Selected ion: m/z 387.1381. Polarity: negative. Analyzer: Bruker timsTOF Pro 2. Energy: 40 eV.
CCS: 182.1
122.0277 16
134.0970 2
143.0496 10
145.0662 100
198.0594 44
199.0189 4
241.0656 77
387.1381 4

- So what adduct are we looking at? [M-H]-
- Best-fit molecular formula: C20H24N2O4S
- Looking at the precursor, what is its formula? C20H23N2O4S-
- What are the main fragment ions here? 198.0594 C9H12NO2S-; 145.0662 C10H9O-; 122.0277 C3H8NO2S-
- Connectivity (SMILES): CC(C)NS(=O)(=O)c1cccc(C(=O)NC2CCCc3c(O)cccc32)c1
- Proposed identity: N-(5-hydroxy-1,2,3,4-tetrahydronaphthalen-1-yl)-3-[(propan-2-yl)sulfamoyl]benzamide
